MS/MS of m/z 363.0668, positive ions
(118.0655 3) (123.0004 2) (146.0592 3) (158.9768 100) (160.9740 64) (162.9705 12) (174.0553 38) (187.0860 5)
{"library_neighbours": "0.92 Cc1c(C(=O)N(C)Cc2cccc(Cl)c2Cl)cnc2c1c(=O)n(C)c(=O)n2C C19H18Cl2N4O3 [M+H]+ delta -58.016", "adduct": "[M+H]+", "formula": "C18H16Cl2N2O2", "precursor_ion": "C18H17Cl2N2O2+", "fragments": "187.0860 C11H11N2O+; 174.0553 C10H8NO2+; 158.9768 C7H5Cl2+", "smiles": "CN(Cc1ccc(Cl)cc1Cl)C(=O)c1ccc2c(c1)CCC(=O)N2", "instrument": "Bruker timsTOF Pro 2", "collision_energy": "40 eV", "ccs": "186.6"}
